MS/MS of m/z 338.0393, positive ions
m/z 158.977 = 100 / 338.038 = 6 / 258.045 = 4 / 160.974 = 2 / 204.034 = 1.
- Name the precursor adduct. [M+H]+
- Possible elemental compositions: C9H12FN5O4S2 (+1.6 ppm), C10H11ClF2N5O2P (+3.9 ppm), C13H17Cl2NO3S (+4.2 ppm), C15H7F4N3S (+7.0 ppm); 105 CHNOPSFCl formulas within 10 ppm
- Which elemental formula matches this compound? C13H17Cl2NO3S
- Report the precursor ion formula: C13H18Cl2NO3S+
- Annotate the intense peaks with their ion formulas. 258.045 C12H14Cl2NO+; 158.977 C7H5Cl2+
- Annotation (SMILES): CCN(Cc1ccc(Cl)c(Cl)c1)C(=O)CCS(C)(=O)=O
- Name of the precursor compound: N-[(3,4-dichlorophenyl)methyl]-N-ethyl-3-methanesulfonylpropanamide
- Which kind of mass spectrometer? Bruker timsTOF Pro 2
- CE: 20 eV
- CCS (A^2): 177.0
